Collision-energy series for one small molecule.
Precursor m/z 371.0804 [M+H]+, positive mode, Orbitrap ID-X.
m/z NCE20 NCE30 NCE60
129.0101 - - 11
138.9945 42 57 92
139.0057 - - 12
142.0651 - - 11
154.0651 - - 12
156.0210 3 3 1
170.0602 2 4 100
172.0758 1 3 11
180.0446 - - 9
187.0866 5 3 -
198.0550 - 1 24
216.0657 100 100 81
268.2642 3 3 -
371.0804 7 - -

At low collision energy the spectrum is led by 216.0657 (C12H10NO3+); at high energy, 170.0602 (C11H8NO+) takes over.
1. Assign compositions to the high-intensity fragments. 216.0657 C12H10NO3+; 198.0550 C12H8NO2+; 172.0758 C11H10NO+; 170.0602 C11H8NO+; 154.0651 C11H8N+; 142.0651 C10H8N+; 138.9945 C7H4ClO+
2. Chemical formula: C19H15ClN2O4
3. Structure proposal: O=C(NC(Cc1cc(=O)[nH]c2ccccc12)C(=O)O)c1ccc(Cl)cc1
4. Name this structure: rebamipide
